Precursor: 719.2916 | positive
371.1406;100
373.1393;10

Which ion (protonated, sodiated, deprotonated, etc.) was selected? [2M+Na]+
What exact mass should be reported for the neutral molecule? 348.1508
Formula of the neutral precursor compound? C18H24N2O3S
Instrument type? Bruker timsTOF Pro 2
Which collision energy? 20/40/60 eV combined
CCS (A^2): 255.5
